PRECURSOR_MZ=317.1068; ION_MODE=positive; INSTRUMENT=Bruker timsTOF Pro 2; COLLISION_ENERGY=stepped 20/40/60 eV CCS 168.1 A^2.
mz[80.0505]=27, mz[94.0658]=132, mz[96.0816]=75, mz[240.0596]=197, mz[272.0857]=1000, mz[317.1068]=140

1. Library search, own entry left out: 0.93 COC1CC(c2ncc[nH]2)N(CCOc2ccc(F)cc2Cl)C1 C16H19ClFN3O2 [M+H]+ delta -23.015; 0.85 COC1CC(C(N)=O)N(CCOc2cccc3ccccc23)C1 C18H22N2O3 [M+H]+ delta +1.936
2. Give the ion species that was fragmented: [M+H]+
3. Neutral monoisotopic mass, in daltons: 316.0990
4. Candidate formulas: C14H18ClFN2O3 (+1.7 ppm), C12H18Cl2N6 (+8.0 ppm), C11H18F2O8 (+8.1 ppm); 59 CHNOPSFCl formulas within 10 ppm
5. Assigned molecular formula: C14H18ClFN2O3
6. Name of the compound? (2S,4S)-1-[2-(2-chloro-4-fluorophenoxy)ethyl]-4-methoxypyrrolidine-2-carboxamide
7. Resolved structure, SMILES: COC1CC(C(N)=O)N(CCOc2ccc(F)cc2Cl)C1
